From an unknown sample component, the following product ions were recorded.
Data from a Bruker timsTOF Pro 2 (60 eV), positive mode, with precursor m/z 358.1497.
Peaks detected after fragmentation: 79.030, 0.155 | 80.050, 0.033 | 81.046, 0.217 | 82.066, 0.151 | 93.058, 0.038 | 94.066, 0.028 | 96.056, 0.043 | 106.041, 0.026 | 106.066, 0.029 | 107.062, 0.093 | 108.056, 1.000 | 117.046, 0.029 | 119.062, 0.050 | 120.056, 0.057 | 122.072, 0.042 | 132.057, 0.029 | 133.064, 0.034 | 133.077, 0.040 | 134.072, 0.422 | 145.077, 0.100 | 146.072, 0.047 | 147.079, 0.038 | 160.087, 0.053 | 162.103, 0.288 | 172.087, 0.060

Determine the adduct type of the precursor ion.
[M+H]+
Provide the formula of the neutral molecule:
C15H18F3N5O2
Library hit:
1-[1-(pyrazin-2-yl)piperidine-4-carbonyl]-3-(2,2,2-trifluoroethyl)imidazolidin-4-one
Structure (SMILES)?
O=C1CN(C(=O)C2CCN(c3cnccn3)CC2)CN1CC(F)(F)F
